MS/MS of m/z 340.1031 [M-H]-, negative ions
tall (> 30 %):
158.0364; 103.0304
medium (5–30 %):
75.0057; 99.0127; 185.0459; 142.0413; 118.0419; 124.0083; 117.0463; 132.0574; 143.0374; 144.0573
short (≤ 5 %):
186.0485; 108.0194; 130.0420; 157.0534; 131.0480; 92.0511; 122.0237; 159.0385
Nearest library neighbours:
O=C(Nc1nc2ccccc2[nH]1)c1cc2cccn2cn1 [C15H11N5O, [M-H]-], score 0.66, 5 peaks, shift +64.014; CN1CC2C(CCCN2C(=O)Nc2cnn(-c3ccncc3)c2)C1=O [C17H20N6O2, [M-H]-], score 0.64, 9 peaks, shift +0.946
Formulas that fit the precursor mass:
C14H14F3N5O2 (+1.2 ppm), C17H13F2N5O (+4.6 ppm), C19H19NO3S (+5.3 ppm); 67 CHNOPSFCl formulas within 10 ppm
Neutral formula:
C14H14F3N5O2
Give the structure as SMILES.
COC1(C(F)(F)F)CN(C(=O)Nc2cnn(-c3ccncc3)c2)C1
Instrument:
Bruker timsTOF Pro 2
CE:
60 eV
Collision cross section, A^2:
177.9
